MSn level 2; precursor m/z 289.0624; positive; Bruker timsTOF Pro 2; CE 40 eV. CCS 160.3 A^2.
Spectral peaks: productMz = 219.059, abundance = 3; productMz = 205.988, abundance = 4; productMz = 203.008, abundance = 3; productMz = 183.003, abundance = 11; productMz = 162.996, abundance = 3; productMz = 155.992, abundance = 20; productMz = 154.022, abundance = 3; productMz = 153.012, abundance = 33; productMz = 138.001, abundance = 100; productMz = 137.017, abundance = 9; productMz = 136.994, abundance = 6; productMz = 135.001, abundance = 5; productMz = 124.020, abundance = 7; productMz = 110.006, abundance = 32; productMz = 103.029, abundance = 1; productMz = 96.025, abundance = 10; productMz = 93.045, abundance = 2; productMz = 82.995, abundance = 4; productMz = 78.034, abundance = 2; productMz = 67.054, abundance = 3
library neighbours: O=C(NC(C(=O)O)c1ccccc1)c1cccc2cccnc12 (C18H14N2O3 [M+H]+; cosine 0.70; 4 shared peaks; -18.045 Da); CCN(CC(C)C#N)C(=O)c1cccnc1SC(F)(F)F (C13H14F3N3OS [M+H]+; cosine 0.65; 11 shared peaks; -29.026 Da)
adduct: [M+H]+
formula: C12H11F3N2OS
groups: amide, thioether, pyridine, trifluoromethyl
smiles: O=C(NC1CC=CC1)c1cccnc1SC(F)(F)F
